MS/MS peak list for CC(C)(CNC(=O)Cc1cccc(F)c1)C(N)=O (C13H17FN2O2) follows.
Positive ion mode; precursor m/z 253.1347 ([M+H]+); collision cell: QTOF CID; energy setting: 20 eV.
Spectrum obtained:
mz:72.081 ab:344 assignment:C4H10N+, mz:100.074 ab:46 assignment:C5H10NO+, mz:109.047 ab:28 assignment:C7H6F+, mz:208.115 ab:999 assignment:C12H15FNO+, mz:209.108 ab:52 assignment:C11H14FN2O+, mz:236.108 ab:674 assignment:C13H15FNO2+, mz:237.103 ab:38 assignment:C12H14FN2O2+, mz:237.115 ab:105 assignment:C13H16FNO2+
